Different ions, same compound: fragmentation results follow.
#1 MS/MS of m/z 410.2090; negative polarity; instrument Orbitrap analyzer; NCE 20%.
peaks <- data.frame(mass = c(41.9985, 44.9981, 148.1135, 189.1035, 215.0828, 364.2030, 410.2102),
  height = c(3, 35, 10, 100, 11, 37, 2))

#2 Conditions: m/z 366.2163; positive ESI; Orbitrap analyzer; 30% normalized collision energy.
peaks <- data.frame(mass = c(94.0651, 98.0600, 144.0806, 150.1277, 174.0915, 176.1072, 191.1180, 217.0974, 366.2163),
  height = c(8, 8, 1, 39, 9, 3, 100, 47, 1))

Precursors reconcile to 365.2108 from 410.2090 as [M+HCOO]-, 365.2090 from 366.2163 as [M+H]+.
- Which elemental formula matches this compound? C22H27N3O2
- Note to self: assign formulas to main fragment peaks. from the [M+HCOO]- precursor, 364.2030 C22H26N3O2-, 215.0828 C12H11N2O2-, 189.1035 C11H13N2O-, 148.1135 C10H14N-
- Proposed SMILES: c1ccccc1N1CC(CNC(=O)Nc2ccc(C(C)(C)C)cc2)CC1=O
